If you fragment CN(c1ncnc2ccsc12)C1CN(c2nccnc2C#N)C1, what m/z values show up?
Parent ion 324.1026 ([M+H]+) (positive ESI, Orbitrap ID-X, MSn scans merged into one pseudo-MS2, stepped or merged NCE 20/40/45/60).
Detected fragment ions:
324.102	774	C15H14N7S+
192.059	462	C9H10N3S+
190.043	31	C9H8N3S+
166.043	93	C7H8N3S+
159.066	179	C8H7N4+
152.016	53
151.032	999
134.006	178
131.035	30	C6H3N4+
124.021	65
110.006	59
106.995	24
97.011	87
94.040	48	C4H4N3+
90.034	75
80.049	251
63.023	99
53.039	29	C4H5+
52.018	35	C3H2N+
42.034	43	C2H4N+
